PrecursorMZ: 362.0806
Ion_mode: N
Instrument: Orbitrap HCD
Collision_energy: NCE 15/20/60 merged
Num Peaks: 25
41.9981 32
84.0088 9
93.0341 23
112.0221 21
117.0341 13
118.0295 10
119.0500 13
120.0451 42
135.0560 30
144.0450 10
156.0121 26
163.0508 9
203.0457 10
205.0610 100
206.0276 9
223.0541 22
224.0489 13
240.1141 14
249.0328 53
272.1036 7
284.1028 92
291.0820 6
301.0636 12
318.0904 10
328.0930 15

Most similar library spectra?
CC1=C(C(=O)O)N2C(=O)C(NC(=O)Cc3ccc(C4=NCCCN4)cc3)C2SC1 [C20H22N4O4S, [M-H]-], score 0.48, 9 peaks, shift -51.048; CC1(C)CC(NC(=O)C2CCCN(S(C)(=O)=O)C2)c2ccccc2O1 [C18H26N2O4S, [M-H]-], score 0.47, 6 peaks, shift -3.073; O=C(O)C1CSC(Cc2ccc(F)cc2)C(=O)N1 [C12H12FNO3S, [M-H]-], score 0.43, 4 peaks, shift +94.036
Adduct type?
[M-H]-
Mass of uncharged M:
363.0889
Formula:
C16H17N3O5S
Structure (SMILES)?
CC1=C(C(=O)O)N2C(=O)C(NC(=O)C(N)c3ccc(O)cc3)C2SC1
Identity:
cefadroxil
